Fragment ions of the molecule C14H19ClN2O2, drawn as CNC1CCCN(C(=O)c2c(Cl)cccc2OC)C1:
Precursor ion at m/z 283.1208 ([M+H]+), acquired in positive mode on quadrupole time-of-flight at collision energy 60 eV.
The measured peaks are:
S (over 30%)	125.987, 153.982, 169.006
M (5 to 30%)	75.024, 77.040, 111.000, 138.997
W (up to 5%)	74.016, 97.993, 113.016
